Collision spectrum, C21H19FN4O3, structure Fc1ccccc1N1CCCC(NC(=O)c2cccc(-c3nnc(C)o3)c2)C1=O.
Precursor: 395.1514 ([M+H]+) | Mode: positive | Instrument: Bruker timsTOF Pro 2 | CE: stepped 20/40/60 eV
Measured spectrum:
90.0341	361
118.0292	257
124.0560	252
159.0557	324
164.0875	905
187.0508	999
377.1408	424
395.1519	713
